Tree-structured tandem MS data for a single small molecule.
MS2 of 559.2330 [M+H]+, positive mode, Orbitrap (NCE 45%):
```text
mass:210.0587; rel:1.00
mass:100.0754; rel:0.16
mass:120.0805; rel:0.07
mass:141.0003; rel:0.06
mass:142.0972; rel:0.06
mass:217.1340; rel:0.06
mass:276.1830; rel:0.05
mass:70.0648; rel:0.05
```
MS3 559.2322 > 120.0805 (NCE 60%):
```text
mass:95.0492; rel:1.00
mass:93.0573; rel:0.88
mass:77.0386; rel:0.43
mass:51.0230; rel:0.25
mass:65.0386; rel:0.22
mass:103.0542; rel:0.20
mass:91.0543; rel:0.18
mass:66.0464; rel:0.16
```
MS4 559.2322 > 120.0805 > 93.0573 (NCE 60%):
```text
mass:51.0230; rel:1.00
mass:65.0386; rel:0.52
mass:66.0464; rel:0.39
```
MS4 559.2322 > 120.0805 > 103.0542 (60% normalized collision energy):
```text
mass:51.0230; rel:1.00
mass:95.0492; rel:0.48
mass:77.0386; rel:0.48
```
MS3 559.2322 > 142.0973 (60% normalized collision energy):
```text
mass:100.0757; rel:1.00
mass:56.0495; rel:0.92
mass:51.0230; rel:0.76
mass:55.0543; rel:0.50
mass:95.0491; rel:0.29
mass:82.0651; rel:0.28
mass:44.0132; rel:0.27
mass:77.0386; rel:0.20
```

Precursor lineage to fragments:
C26H35N6O6S+ -(C18H25N5O6S)-> C8H10N+ -(C2H3)-> C6H7N+
C26H35N6O6S+ -(C18H25N5O6S)-> C8H10N+ -(H3N)-> C8H7+
C26H35N6O6S+ -(C20H23N3O5S)-> C6H12N3O+
Question: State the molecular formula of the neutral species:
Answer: C26H34N6O6S
Question: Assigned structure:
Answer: NC(N)=NCCCCC(=O)Nc1ccc(CC(NC(=O)C2CCCN2S(=O)(=O)c2ccccc2)C(=O)O)cc1
